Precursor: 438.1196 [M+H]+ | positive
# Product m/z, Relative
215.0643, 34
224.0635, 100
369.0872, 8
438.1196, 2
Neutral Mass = 437.1122
Candidate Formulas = C22H17F2N5OS (+0.3 ppm), C14H27ClF2N3O4PS (+1.5 ppm), C12H23F3N5O5PS (+3.1 ppm); 121 CHNOPSFCl formulas within 5 ppm
Formula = C22H17F2N5OS
Smiles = CC(c1nc(-c2ccc(C#N)cc2)cs1)C(O)(Cn1cncn1)c1ccc(F)cc1F
Name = Ravuconazole
Instrument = Orbitrap ID-X
Collision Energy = NCE 20%
